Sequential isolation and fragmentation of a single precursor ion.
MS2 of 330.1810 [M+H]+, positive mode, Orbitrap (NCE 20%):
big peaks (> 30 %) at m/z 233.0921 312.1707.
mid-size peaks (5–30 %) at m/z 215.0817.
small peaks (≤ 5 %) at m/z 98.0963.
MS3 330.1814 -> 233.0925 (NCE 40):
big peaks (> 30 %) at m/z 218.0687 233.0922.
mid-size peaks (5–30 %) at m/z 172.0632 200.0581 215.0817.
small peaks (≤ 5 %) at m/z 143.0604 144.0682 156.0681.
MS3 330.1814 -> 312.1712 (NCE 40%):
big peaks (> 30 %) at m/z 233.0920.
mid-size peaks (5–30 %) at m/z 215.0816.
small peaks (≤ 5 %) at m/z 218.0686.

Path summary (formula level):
C18H24N3O3+ -(H2O)-> C18H22N3O2+
- Top-ranked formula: C18H23N3O3
- Structure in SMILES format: COc1ccc(C)cc1-n1ccc(C(=O)N(C)CC(O)C2CC2)n1
- Name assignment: N-(2-cyclopropyl-2-hydroxyethyl)-1-(2-methoxy-5-methylphenyl)-N-methyl-1H-pyrazole-3-carboxamide
